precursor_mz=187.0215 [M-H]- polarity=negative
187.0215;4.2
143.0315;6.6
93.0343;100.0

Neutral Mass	188.0285
Formula	C8H6F2O3
Precursor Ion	C8H5F2O3-
Fragments	143.0315 C7H5F2O-; 93.0343 C6H5O-
Smiles	O=C(O)c1ccccc1OC(F)F
Name	2-(difluoromethoxy)benzoic acid
Instrument	Orbitrap ID-X
Collision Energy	stepped or merged NCE 15/20/60
